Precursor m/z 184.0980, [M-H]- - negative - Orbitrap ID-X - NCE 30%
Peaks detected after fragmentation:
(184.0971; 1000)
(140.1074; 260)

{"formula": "C9H15NO3", "smiles": "OC(=O)C1CC(=O)N(CC(C)C)C1"}
